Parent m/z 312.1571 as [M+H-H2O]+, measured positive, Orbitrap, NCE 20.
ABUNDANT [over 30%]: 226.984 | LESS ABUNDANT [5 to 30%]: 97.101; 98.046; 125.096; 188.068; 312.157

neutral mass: 329.1603
fragments: 188.068 C9H9F3N+; 125.096 C8H13O+; 97.101 C7H13+
formula: C17H22F3NO2
groups: amide, alcohol, benzene ring, trifluoromethyl
smiles: O=C(CC1CCCCC1)NCC(O)c1ccc(C(F)(F)F)cc1
